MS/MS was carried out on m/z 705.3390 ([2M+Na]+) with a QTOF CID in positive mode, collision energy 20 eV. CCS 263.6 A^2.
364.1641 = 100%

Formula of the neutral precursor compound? C19H23N3O3. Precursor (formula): C38H46N6NaO6+. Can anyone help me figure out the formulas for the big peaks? 364.1641 C19H23N3NaO3+.
